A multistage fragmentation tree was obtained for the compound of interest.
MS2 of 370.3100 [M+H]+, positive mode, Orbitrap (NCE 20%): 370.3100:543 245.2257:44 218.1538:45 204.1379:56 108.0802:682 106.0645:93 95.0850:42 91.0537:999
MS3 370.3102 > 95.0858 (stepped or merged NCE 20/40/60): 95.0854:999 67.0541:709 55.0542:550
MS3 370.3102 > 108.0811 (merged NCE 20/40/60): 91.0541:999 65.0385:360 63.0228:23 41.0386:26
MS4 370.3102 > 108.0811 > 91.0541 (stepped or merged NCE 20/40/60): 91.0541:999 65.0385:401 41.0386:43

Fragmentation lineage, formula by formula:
C25H40NO+ -(C18H29NO)-> C7H11+
C25H40NO+ -(C18H30O)-> C7H10N+ -(H3N)-> C7H7+
Deduce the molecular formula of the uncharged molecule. C25H39NO
Chemotaxonomic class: Fatty Acyls
Pathway/superclass/class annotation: Fatty acids / Fatty amides / N-acyl amines
Q: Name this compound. N-Benzyl Linoleamide
Which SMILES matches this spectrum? CCCCCC=CCC=CCCCCCCCC(=O)NCc1ccccc1
